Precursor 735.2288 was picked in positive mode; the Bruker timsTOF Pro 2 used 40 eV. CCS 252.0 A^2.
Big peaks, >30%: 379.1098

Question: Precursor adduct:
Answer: [2M+Na]+
Question: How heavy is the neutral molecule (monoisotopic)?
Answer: 356.1195
Question: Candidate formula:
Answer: C19H20N2O3S
